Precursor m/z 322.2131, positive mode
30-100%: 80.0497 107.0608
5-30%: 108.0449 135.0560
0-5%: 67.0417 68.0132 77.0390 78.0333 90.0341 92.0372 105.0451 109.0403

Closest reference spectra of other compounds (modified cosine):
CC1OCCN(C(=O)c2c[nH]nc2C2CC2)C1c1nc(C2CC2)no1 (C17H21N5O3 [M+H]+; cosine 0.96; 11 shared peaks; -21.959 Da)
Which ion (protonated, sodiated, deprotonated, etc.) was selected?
[M+H]+
Mass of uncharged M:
321.2052
Formula:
C17H27N3O3
Formula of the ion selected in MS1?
C17H28N3O3+
Total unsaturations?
6
Predicted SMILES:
CCC(C)n1ncc(C(=O)NCC2(O)CCOCC2)c1C1CC1
MS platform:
Bruker timsTOF Pro 2
Which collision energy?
60 eV
Collision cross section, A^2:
180.5
